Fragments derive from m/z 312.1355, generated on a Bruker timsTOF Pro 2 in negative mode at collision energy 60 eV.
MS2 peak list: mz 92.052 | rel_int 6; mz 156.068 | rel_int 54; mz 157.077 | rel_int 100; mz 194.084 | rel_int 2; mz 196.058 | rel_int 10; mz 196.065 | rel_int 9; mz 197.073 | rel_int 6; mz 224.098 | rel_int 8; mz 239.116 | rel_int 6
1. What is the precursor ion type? [M-H]-
2. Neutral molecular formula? C17H19N3O3
3. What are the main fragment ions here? 224.098 C14H12N2O-; 197.073 C12H9N2O-; 196.065 C12H8N2O-; 157.077 C10H9N2-; 156.068 C7H10NO3-; 92.052 C6H6N-
4. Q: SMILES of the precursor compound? CC1(C(=O)O)CCCN1C(=O)c1ccc(-n2cccn2)c(C)c1
5. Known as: 2-methyl-1-[3-methyl-4-(1H-pyrazol-1-yl)benzoyl]pyrrolidine-2-carboxylic acid
